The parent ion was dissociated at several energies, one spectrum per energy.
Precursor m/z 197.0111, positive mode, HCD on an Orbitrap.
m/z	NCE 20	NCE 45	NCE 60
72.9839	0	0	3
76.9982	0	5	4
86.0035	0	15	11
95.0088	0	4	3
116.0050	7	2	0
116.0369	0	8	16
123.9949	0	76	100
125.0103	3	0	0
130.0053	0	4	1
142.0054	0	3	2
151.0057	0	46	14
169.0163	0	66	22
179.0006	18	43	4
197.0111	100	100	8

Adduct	[M+H]+
Fragments	179.0006 C8H4ClN2O+; 169.0163 C7H6ClN2O+; 151.0057 C7H4ClN2+; 116.0369 C7H4N2+
Formula	C8H5ClN2O2
Smiles	O=C(O)c1ncn2cc(Cl)ccc12
